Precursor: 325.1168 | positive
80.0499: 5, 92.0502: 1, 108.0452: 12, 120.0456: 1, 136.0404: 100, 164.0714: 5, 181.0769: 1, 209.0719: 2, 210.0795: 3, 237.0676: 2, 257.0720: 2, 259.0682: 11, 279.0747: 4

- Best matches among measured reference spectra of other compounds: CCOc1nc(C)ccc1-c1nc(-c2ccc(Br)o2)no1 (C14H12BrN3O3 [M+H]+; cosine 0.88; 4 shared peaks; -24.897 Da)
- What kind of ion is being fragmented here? [M+H]+
- Monoisotopic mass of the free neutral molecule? 324.1086
- Which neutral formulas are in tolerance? C12H21ClN2O6 (+2.2 ppm), C16H15F3N2O2 (+3.0 ppm), C11H21F4O4P (-5.7 ppm), C7H19ClF2N6O4 (-9.0 ppm), C10H20ClF3N2O4 (+9.7 ppm); 62 CHNOPSFCl formulas within 10 ppm
- Neutral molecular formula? C16H15F3N2O2
- SMILES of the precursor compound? CCOc1nc(C)ccc1C(=O)Nc1ccccc1C(F)(F)F
- MS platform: Bruker timsTOF Pro 2
- Which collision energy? 40 eV
- Collision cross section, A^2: 169.6
